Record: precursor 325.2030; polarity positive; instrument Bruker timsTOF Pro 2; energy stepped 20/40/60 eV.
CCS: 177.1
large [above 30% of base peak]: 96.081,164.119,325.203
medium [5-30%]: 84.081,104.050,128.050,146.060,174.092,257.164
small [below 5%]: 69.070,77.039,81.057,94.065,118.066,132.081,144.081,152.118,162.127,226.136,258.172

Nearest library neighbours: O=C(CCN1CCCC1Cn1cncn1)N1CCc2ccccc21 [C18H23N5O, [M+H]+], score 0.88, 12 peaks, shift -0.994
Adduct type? [M+H]+
Identify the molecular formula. C19H24N4O
Top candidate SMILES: O=C(CCN1CCCC1Cn1cccn1)N1CCc2ccccc21
